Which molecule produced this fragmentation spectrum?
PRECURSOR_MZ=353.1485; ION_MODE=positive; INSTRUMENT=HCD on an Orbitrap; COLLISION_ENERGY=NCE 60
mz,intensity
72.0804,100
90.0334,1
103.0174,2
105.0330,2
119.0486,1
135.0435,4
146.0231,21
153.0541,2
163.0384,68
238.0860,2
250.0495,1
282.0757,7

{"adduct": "[M+H]+", "formula": "C20H20N2O4", "smiles": "c1(C(=O)N2CCCC2)ccccc1NC(=O)c1ccc(C(=O)OC)cc1"}
